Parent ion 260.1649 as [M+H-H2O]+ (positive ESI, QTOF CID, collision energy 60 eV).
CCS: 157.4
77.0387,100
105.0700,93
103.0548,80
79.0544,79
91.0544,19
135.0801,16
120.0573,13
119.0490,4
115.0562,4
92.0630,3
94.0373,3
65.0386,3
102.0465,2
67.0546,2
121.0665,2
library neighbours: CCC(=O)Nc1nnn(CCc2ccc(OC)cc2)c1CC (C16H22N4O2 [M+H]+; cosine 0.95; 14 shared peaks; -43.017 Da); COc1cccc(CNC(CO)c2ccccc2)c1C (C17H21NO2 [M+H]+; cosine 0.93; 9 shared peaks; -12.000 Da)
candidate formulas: C9H23N7OS (-1.1 ppm), C16H23NO3 (+1.4 ppm), C11H24ClN5O (+4.5 ppm), C10H24N5O2P (+5.1 ppm), C14H20FN5 (-7.5 ppm); 8 CHNOPSFCl formulas within 10 ppm
formula: C16H23NO3
fragments: 105.0700 C8H9+; 103.0548 C8H7+; 91.0544 C7H7+; 79.0544 C6H7+; 77.0387 C6H5+
smiles: COc1ccccc1C(C)CC(=O)NC1CC(C)(O)C1
